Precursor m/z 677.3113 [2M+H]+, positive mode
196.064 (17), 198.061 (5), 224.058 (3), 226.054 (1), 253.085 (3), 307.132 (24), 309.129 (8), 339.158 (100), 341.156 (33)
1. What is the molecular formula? C16H23ClN4O2
2. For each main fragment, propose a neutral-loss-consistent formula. 339.158 C16H24ClN4O2+, 307.132 C15H20ClN4O+, 253.085 C11H14ClN4O+, 196.064 C9H11ClN3+
3. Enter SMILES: COC1CCN(C(=O)c2nc(N3CCCCC3)ncc2Cl)CC1
4. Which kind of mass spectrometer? Bruker timsTOF Pro 2
5. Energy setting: 20/40/60 eV combined
6. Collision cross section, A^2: 259.6
